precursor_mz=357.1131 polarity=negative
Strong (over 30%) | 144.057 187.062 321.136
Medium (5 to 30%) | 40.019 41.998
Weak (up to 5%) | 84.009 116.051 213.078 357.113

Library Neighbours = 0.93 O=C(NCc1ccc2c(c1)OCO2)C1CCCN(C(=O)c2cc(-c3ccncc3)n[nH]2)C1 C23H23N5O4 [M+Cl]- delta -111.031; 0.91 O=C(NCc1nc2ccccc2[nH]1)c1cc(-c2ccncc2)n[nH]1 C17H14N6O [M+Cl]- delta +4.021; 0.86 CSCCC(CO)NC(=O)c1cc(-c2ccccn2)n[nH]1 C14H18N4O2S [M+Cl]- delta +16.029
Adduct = [M+Cl]-
Candidate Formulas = C12H23ClF4N2O (+0.6 ppm), C18H18N4O2 (+2.2 ppm), C15H22ClF3N2 (+4.2 ppm); 22 CHNOPSFCl formulas within 5 ppm
Formula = C18H18N4O2
Fragments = 321.136 C18H17N4O2-; 213.078 C11H9N4O-; 187.062 C9H7N4O-; 144.057 C8H6N3-; 84.009 C3H2NO2-; 41.998 CNO-; 40.019 C2H2N-
Diagnostic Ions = 41.998 = cyanate
Smiles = O=C(NC(CO)Cc1ccccc1)c1cc(-c2ccccn2)n[nH]1
Instrument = Orbitrap ID-X, MSn scans merged into one pseudo-MS2
Collision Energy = stepped or merged NCE 15/20/40/60
